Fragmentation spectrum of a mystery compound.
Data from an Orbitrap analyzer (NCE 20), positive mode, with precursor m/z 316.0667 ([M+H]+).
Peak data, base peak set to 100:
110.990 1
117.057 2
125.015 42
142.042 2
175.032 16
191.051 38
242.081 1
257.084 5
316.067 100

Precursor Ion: C16H15ClN3S+
Fragments: 191.051 C9H9N3S+; 175.032 C9H7N2S+; 125.015 C7H6Cl+
Formula: C16H14ClN3S
Groups: thioether; benzene ring; imidazole; aryl chloride
Smiles: Nn1cc(-c2ccccc2)nc1SCc1ccccc1Cl
